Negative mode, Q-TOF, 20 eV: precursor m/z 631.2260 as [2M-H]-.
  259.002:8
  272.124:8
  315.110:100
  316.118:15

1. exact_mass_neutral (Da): 316.1172
2. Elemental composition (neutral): C15H16N4O4
3. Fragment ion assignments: 315.110 C15H15N4O4-
